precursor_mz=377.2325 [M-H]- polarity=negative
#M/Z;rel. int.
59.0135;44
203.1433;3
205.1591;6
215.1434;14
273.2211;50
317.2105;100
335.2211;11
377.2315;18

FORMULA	C22H34O5
FRAGMENTS	317.2105 C20H29O3-, 273.2211 C19H29O-, 59.0135 C2H3O2-
DIAGNOSTIC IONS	59.0135 = acetate or sugar cross-ring ion
CLASS	Diterpenoids
SMILES	CC(=O)OC1C(=O)C(C)=C(CCC(C)CC(=O)O)C2(C)CCCC(C)(C)C12
INSTRUMENT	Orbitrap ID-X
COLLISION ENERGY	merged NCE 20/30/60
